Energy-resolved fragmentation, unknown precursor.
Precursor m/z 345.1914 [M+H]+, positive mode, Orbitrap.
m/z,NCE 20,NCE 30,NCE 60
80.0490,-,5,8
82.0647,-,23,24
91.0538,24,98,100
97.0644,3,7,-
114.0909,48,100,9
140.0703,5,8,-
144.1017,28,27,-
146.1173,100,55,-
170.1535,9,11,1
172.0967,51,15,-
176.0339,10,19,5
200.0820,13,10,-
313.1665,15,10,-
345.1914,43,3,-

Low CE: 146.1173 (C7H16NO2+) most intense. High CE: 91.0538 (C7H7+) most intense.
1. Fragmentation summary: 313.1665 C17H21N4O2+, 200.0820 C11H10N3O+, 172.0967 C8H14NO3+, 146.1173 C7H16NO2+, 144.1017 C7H14NO2+, 114.0909 C6H12NO+, 91.0538 C7H7+, 82.0647 C5H8N+
2. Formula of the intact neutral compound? C18H24N4O3
3. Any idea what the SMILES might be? N(C(=O)N1CC(OC)CC1COC)c1cnn(Cc2ccccc2)c1
